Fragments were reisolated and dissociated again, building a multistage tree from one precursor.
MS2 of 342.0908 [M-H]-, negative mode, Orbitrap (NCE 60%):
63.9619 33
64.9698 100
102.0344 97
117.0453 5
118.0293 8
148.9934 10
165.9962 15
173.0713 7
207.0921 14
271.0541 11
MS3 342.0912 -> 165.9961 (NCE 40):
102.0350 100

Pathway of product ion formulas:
C17H16N3O3S- -(C10H12N2O)-> C7H4NO2S-
Q: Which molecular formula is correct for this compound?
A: C17H17N3O3S
Q: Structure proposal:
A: CCc1nnc(-c2cccc(S(=O)(=O)NCc3ccccc3)c2)o1
Q: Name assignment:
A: N-benzyl-3-(5-ethyl-1,3,4-oxadiazol-2-yl)benzene-1-sulfonamide
